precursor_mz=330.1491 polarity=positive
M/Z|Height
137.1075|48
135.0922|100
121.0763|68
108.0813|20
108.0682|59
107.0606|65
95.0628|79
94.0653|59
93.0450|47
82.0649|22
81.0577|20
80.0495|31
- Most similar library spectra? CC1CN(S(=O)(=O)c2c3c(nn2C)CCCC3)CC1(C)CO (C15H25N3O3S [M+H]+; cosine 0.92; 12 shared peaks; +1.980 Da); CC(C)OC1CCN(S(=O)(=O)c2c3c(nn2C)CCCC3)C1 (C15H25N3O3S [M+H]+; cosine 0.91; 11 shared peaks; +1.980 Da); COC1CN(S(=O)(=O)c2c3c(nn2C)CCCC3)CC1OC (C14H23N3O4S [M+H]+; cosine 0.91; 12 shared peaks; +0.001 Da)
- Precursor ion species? [M+H]+
- What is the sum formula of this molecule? C14H23N3O4S
- Exercise: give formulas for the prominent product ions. 137.1075 C8H13N2+, 135.0922 C8H11N2+, 121.0763 C7H9N2+, 108.0682 C6H8N2+, 107.0606 C6H7N2+, 94.0653 C6H8N+, 93.0450 C5H5N2+, 80.0495 C5H6N+
- Rings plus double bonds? 5
- functional_groups: alcohol, methoxy, sulfonamide, pyrrolidine, pyrazole
- Give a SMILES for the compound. COC1CC(CO)N(S(=O)(=O)c2c3c(nn2C)CCCC3)C1
- Which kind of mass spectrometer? Bruker timsTOF Pro 2
- CE: 60 eV
- CCS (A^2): 169.9
